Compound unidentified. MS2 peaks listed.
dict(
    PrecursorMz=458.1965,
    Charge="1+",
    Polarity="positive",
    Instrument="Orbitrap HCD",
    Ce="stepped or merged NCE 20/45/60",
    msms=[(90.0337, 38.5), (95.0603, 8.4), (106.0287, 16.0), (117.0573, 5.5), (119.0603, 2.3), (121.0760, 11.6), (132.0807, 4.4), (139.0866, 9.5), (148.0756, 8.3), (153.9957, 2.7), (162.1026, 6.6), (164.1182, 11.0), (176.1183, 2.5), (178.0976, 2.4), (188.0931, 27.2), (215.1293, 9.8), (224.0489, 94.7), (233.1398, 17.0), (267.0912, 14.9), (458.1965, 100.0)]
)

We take [M+H]+, so the intact neutral weighs 458.1965 - 1.0073 = 457.1892 Da.
Accurate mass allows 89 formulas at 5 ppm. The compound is C21H27N7O3S (-0.8 ppm, 12 rings plus double bonds).
With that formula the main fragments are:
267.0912 C11H15N4O2S+, loss of C10H13N3O
233.1398 C12H17N4O+, loss of C9H11N3O2S
224.0489 C9H10N3O2S+, loss of C12H18N4O
164.1182 C9H14N3+, loss of C12H14N4O3S
121.0760 C7H9N2+, loss of C14H19N5O3S
106.0287 C6H4NO+, loss of C15H24N6O2S
90.0337 C6H4N+, loss of C15H24N6O3S
Possible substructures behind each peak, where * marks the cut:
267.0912 *CN(C)S(=O)(=O)c1ccc2c(c1)nnn2C(C)C
233.1398 *N(C)CC(=O)N1CCN(c2ccccn2)CC1
224.0489 *S(=O)(=O)c1ccc2c(c1)nnn2C(C)C
164.1182 *N1CCN(c2ccccn2)CC1
The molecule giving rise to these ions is c1cc(S(=O)(=O)N(C)CC(=O)N2CCN(c3ccccn3)CC2)cc2nnn(C(C)C)c12 (C21H27N7O3S).
Some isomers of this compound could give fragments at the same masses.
